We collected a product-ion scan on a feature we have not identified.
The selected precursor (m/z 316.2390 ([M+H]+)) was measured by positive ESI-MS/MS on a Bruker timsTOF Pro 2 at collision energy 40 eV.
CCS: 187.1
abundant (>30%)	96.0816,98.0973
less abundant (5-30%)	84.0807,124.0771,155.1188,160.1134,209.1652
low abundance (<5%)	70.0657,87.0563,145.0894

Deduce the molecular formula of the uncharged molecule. C19H29N3O. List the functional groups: amide, tertiary amine, aniline nitrogen, benzene ring, piperidine. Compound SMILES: Cc1ccc(NC2CCN(CC(=O)NC3CCCC3)CC2)cc1.
